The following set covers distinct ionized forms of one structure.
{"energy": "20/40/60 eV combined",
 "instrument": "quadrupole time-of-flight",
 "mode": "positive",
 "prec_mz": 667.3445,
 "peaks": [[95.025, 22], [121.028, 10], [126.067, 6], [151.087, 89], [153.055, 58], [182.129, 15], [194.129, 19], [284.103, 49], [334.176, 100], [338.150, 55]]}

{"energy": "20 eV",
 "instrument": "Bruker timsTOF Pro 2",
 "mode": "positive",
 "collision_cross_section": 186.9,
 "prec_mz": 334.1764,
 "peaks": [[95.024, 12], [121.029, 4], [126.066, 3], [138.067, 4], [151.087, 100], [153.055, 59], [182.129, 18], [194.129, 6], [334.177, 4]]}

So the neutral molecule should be 333.1686 from 667.3445 as [2M+H]+; 333.1691 from 334.1764 as [M+H]+.
1. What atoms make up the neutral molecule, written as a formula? C17H23N3O4
2. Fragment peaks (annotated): from the [2M+H]+ precursor, 334.176 C17H24N3O4+; 284.103 C15H14N3O3+; 153.055 C8H9O3+; 151.087 C8H11N2O+; 95.025 C4H3N2O+
3. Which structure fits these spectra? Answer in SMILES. COC(=O)c1cc(CN(C)C(=O)c2cnn(C(C)(C)C)c2)oc1C
